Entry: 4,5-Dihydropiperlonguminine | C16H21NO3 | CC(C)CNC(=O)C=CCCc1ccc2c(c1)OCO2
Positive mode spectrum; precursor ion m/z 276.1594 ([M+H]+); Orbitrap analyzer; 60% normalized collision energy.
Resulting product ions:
s (30-100%): 135.0444 [C8H7O2+]
m (5-30%): 79.0542 [C6H7+]
w (0-5%): 57.0699 [C4H9+]	95.0492 [C6H7O+]	105.0336 [C7H5O+]
